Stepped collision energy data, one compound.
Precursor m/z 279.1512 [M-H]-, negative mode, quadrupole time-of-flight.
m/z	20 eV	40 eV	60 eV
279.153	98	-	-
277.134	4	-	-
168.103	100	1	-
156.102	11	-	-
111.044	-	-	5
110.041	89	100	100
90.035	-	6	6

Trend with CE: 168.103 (C9H14NO2-) dominant early, 110.041 (C6H5FN-) dominant late.
{"fragments": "168.103 C9H14NO2-, 156.102 C8H14NO2-, 110.041 C6H5FN-", "formula": "C15H21FN2O2", "smiles": "CC(C)(CO)NC(=O)C1CCN(c2ccccc2F)C1"}
